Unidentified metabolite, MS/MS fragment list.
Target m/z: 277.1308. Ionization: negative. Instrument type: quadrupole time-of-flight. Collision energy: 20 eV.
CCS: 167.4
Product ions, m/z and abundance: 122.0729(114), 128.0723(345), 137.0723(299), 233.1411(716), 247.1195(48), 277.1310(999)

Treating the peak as [M-H]- leaves a neutral of 277.1308 + 1.0073 = 278.1381 Da.
Formula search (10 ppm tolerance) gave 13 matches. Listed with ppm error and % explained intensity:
C13H18N4O3 +0.7 ppm, 100%
C13H26O2S2 +2.4 ppm, 50%
C10H19FN4O4 -3.4 ppm, 50%
Second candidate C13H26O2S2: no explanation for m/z 128.0723. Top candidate C13H18N4O3: C6H10NO2-.
We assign C13H18N4O3, which fits the MS/MS peaks best (+0.7 ppm; RDBE = 7).
Sub-formulas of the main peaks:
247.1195 C12H15N4O2-, loss of formaldehyde (CH2O)
233.1411 C12H17N4O-, loss of carbon dioxide (CO2)
128.0723 C6H10NO2-, loss of C7H7N3O
122.0729 C6H8N3-, loss of C7H9NO3
Which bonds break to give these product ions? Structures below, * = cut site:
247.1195 *C(=O)C1(*)CCN(C(=O)Cn2cc(C3CC3)nn2)C1
233.1411 *C1(C)CCN(C(=O)Cn2cc(C3CC3)nn2)C1
128.0723 *N1CCC(C)(C(=O)O)C1
122.0729 *Cn1cc(C2CC2)nn1
Candidate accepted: c1c(C2CC2)nnn1CC(=O)N1CCC(C)(C(=O)O)C1, C13H18N4O3.
